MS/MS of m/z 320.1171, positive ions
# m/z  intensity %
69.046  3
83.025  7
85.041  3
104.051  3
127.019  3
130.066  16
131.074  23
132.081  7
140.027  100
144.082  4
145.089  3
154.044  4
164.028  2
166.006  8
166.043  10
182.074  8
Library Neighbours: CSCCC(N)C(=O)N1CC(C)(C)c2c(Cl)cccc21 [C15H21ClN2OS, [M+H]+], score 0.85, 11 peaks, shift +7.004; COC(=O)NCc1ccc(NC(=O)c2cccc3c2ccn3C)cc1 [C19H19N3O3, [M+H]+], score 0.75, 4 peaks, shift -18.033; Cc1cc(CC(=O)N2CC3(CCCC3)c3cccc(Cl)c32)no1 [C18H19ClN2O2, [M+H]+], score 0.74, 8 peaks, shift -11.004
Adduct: [M+H]+
Neutral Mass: 319.1088
Formula: C16H18ClN3O2
Smiles: Cc1noc(CCC(=O)N2CC(C)(C)c3c(Cl)cccc32)n1
Instrument: Bruker timsTOF Pro 2
Collision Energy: 60 eV
Ccs: 174.9
